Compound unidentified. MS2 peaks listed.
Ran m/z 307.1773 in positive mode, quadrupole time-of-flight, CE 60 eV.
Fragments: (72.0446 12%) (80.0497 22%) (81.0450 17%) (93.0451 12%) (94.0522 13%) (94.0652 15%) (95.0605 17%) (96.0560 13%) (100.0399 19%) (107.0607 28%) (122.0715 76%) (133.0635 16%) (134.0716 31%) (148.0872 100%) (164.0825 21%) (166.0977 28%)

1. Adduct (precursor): [M+H]+
2. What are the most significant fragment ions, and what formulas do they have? 166.0977 C8H12N3O+, 148.0872 C8H10N3+, 134.0716 C7H8N3+, 122.0715 C6H8N3+, 107.0607 C6H7N2+
3. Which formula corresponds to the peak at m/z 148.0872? C8H10N3+
4. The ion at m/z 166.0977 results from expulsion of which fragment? C7H11NO2
5. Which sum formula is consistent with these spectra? C15H22N4O3
6. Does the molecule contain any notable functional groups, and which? lactone; tertiary amine; aniline nitrogen; morpholine
7. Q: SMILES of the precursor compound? CC1CC(N2CCOC(CN(C)c3cccnn3)C2)C(=O)O1
